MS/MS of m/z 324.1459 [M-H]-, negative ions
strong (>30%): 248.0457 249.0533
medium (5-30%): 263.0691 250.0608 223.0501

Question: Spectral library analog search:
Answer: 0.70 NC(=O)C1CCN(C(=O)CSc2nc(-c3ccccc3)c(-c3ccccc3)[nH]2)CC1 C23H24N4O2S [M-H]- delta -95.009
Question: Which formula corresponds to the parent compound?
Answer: C17H19N5O2
Question: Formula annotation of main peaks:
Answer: 263.0691 C15H9N3O2-, 250.0608 C14H8N3O2-, 249.0533 C14H7N3O2-, 248.0457 C14H6N3O2-, 223.0501 C13H7N2O2-
Question: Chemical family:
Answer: Isoquinolines and derivatives / Isoquinoline quinones
Question: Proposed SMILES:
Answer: NCCNc1ccc(NCCN)c2c1C(=O)c1ccncc1C2=O
Question: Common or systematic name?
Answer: Pixantrone
Question: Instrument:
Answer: Orbitrap ID-X
Question: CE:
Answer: NCE 60%
